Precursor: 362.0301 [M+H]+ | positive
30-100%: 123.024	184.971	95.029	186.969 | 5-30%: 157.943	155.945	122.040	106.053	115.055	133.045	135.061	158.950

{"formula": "C16H13BrFN3O", "fragments": "184.971 C6H6BrN2+, 155.945 C5H3BrN+, 95.029 C6H4F+", "smiles": "Fc1ccc(-c2nc(CCNc3cncc(Br)c3)co2)cc1", "instrument": "Bruker timsTOF Pro 2", "collision_energy": "60 eV", "ccs": "177.6"}
